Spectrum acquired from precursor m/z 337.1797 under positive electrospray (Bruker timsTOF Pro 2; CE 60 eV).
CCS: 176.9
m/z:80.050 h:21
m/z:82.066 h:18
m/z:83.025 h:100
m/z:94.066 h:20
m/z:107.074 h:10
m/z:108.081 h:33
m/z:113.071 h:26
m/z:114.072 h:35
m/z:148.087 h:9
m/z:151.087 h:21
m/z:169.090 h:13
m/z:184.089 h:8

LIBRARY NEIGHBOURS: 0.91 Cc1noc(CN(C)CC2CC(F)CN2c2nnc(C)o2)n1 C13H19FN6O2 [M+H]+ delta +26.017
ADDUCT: [M+H]+
NEUTRAL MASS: 336.1710
FORMULA: C15H21FN6O2
FRAGMENTS: 184.089 C8H11FN3O+, 169.090 C7H10FN4+, 151.087 C8H11N2O+, 148.087 C8H10N3+, 114.072 C6H9FN+, 82.066 C5H8N+
SMILES: Cc1nnc(N2CC(F)CC2CN(C)Cc2nc(C3CC3)no2)o1
